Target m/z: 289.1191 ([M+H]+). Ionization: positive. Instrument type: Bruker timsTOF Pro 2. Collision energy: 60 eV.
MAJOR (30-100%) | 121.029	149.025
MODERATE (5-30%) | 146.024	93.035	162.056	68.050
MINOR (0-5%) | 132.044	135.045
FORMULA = C15H16N2O4
SMILES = Cc1noc(C)c1CN(C)C(=O)c1ccc2c(c1)OCO2
